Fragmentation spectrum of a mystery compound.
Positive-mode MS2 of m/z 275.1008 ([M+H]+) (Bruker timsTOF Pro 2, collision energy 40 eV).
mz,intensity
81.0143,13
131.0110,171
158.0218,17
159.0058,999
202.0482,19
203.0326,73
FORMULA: C12H13F3N2O2
SMILES: NCC1CN(C(=O)c2cc(F)c(F)c(F)c2)CCO1
